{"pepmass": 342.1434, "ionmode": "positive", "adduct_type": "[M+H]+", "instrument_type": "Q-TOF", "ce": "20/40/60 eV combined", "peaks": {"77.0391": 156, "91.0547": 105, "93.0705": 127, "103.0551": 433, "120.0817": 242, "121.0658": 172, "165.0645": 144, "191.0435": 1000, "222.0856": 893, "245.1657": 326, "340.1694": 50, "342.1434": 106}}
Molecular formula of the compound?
C16H18F3N3O2
Tentative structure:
n1(CC(F)(F)F)cc(C(=O)N(C)C(CO)c2ccccc2)c(C)n1
What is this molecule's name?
N-(2-hydroxy-1-phenylethyl)-N,3-dimethyl-1-(2,2,2-trifluoroethyl)-1H-pyrazole-4-carboxamide
